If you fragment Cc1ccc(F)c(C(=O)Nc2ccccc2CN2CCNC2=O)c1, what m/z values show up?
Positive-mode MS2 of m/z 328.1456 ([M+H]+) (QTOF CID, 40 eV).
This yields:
<peaks>
99.056: 6 C4H7N2O+
104.051: 2
106.066: 2
109.046: 8 C7H6F+
132.045: 100
137.041: 69 C8H6FO+
226.103: 5 C15H13FN+
242.099: 2 C15H13FNO+
</peaks>
